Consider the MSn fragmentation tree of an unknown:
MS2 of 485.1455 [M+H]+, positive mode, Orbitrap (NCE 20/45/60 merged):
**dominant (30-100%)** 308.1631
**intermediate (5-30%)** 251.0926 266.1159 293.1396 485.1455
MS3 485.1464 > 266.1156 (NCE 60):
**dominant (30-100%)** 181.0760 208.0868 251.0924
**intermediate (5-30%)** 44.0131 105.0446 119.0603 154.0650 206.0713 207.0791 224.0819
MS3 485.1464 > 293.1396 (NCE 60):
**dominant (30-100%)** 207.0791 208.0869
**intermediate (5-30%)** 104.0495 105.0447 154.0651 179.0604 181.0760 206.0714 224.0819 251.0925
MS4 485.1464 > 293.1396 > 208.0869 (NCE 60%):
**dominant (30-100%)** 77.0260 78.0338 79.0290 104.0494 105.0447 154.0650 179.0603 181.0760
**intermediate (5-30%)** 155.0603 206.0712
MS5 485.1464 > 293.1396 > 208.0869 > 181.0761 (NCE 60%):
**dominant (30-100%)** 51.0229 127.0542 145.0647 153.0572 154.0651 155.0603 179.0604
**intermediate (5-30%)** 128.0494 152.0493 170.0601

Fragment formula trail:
C24H23F2N4O3S+ -(C9H9F2O2S)-> C15H14N4O+
C24H23F2N4O3S+ -(C7H6F2O2S)-> C17H17N4O+
Formula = C24H22F2N4O3S
Class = Phenylbenzimidazoles
Smiles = c1(NS(=O)(=O)c2cc(F)cc(F)c2)ccc2c(c1)nc(-c1ccc(C(=O)NC(C)C)cc1)n2C
Name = 4-[5-(3,5-DIFLUOROBENZENESULFONAMIDO)-1-METHYL-1H-1,3-BENZODIAZOL-2-YL]-N-(PROPAN-2-YL)BENZAMIDE
